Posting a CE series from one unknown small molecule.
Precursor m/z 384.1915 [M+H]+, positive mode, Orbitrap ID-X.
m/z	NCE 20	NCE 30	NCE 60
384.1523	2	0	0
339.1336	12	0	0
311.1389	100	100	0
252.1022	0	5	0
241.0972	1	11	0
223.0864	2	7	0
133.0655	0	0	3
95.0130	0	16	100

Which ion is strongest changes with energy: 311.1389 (C18H19N2O3+) at the low end, 95.0130 (C5H3O2+) at the high end.
{"fragments": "339.1336 C19H19N2O4+, 311.1389 C18H19N2O3+, 241.0972 C14H13N2O2+, 95.0130 C5H3O2+", "formula": "C21H25N3O4", "smiles": "CCCC(=O)Nc1ccc2c(c1)CN(C(=O)c1ccco1)C(C(=O)N(C)C)C2", "name": "7-BUTANAMIDO-2-(FURAN-2-CARBONYL)-N,N-DIMETHYL-1,2,3,4-TETRAHYDROISOQUINOLINE-3-CARBOXAMIDE"}
